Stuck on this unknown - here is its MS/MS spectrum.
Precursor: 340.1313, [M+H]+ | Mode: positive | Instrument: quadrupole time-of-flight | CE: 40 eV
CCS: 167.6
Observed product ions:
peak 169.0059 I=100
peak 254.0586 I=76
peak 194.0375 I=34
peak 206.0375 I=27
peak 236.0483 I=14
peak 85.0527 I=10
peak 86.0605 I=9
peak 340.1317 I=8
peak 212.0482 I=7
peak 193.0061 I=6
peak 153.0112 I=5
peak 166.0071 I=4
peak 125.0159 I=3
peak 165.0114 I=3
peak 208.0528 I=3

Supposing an [M+H]+ ion, M works out to 340.1313 - 1.0073 = 339.1240 Da.
Formula: C17H22ClNO4, +0.8 ppm, RDBE 7 (one of 59 candidates at 10 ppm).
So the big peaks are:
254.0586 C12H13ClNO3+, loss of C5H10O
236.0483 C12H11ClNO2+, loss of C5H12O2
206.0375 C11H9ClNO+, loss of C6H14O3
194.0375 C10H9ClNO+, loss of C7H14O3
169.0059 C8H6ClO2+, loss of C9H17NO2
86.0605 C4H8NO+, loss of C13H15ClO3
85.0527 C4H7NO+, loss of C13H16ClO3
Portions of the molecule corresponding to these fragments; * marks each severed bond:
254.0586 *C1COCCN1Cc1c(Cl)cccc1C(=O)O
236.0483 *C(=O)c1cccc(Cl)c1CN1CCOCC1*
206.0375 *c1cccc(Cl)c1CN1CCOCC1*
169.0059 *Cc1c(Cl)cccc1C(=O)O
Everything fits 3-chloro-2-({3-[(oxolan-2-yl)methyl]morpholin-4-yl}methyl)benzoic acid, C17H22ClNO4, SMILES O=C(O)c1cccc(Cl)c1CN1CCOCC1CC1CCCO1.
